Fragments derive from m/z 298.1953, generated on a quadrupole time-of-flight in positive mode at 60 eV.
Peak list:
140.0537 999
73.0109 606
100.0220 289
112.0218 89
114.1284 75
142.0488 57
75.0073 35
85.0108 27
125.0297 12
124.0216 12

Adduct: [M+H]+
Formula: C15H27N3OS
Smiles: CNC(CC(C)(C)C)C(=O)NC(C)(C)c1ncc(C)s1
Name: 4,4-dimethyl-N-[2-(5-methyl-1,3-thiazol-2-yl)propan-2-yl]-2-(methylamino)pentanamide
